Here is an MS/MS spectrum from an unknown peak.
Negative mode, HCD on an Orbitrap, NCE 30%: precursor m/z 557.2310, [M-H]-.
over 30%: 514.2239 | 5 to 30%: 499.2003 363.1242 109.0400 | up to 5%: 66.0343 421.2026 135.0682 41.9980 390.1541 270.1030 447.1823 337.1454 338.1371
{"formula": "C30H31FN6O4", "smiles": "COc1c(C)cc(NC(=O)c2nn(Cc3ccc(F)cc3)c3c2CN(C(=O)c2ccc[nH]2)CC3(C)C(N)=O)cc1C"}
